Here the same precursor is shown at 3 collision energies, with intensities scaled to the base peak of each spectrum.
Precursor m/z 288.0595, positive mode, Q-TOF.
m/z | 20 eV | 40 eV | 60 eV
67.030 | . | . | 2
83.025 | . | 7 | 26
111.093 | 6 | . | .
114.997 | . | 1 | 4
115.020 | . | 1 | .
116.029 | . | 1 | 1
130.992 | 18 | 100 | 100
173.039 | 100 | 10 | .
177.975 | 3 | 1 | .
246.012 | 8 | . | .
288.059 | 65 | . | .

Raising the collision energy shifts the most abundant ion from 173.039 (C6H9N2O2S+) to 130.992 (C3H3N2O2S+).
{"adduct": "[M+H]+", "fragments": "173.039 C6H9N2O2S+; 130.992 C3H3N2O2S+", "formula": "C9H13N5O2S2", "name": "N-(5-methyl-1,3,4-thiadiazol-2-yl)-1-(propan-2-yl)-1H-pyrazole-4-sulfonamide", "smiles": "Cc1nnc(NS(=O)(=O)c2cnn(C(C)C)c2)s1"}
